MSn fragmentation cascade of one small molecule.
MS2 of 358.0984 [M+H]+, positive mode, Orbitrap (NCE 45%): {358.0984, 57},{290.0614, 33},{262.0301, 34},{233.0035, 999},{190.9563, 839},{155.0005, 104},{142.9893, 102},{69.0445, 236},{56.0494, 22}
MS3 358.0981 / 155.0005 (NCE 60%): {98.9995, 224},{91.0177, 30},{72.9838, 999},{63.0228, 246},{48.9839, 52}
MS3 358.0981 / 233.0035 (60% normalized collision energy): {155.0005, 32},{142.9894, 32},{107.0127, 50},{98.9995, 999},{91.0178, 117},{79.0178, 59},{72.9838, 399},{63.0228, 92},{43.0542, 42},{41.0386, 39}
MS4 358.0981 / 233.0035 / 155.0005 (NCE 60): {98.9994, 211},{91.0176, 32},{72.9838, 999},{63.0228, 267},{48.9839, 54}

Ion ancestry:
C15H21ClN3O3S+, minus C6H11N3 gives C9H10ClO3S+
- Best-fit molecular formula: C15H20ClN3O3S
- Top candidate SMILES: C(CNS(=O)(=O)c1ccc(Cl)c(OCCC)c1)Cn1ccnc1
